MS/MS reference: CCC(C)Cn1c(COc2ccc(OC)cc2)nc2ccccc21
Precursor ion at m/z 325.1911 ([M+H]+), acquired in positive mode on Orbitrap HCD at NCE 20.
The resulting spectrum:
'132.068' '44', '145.076' '11', '146.084' '18', '187.123' '46', '201.138' '12', '202.146' '14', '255.113' '6', '325.191' '100'
